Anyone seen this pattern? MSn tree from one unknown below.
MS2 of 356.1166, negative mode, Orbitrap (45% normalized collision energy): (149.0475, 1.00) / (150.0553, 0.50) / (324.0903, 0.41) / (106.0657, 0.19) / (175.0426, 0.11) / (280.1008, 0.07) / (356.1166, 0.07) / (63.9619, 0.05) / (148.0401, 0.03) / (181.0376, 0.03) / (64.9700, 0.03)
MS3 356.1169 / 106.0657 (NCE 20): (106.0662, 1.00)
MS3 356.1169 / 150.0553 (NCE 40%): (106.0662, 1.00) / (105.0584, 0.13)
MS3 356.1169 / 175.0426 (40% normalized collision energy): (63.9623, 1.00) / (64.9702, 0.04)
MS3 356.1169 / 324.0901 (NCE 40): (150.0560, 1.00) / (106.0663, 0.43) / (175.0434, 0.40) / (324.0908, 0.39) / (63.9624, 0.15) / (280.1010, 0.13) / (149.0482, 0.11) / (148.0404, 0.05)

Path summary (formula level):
C16H22NO6S-, minus C9H14O6S gives C7H8N-
C16H22NO6S-, minus C8H14O4S gives C8H8NO2-
C16H22NO6S-, minus C9H11NO3 gives C7H11O3S-
C16H22NO6S-, minus CH4O gives C15H18NO5S-
- Which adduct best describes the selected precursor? [M-H]-
- Anyone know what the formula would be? C16H23NO6S
- Tentative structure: COC(CS(=O)(=O)Nc1ccc(C(=O)O)cc1C)C1CCOCC1
